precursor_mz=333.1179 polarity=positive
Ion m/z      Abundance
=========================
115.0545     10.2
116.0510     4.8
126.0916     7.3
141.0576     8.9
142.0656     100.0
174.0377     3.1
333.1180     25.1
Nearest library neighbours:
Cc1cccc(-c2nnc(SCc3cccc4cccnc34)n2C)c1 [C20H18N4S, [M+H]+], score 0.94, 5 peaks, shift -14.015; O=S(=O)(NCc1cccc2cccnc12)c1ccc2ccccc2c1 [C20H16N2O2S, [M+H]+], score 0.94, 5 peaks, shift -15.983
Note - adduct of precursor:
[M+H]+
Top-ranked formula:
C19H16N4S
Key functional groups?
thioether; benzene ring; pyridine
Which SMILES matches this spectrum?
Cc1ccc(-c2nnc(SCc3cccc4cccnc34)[nH]2)cc1
Instrument:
Bruker timsTOF Pro 2
Energy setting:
20/40/60 eV combined
Collision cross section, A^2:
177.9
